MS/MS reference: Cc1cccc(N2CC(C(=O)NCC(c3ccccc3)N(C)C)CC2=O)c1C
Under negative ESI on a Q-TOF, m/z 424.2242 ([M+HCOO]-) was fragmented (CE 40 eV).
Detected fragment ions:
pic 98.025 / 0.20 C4H4NO2-
pic 245.128 / 1.00 C14H17N2O2-
pic 245.135 / 0.18
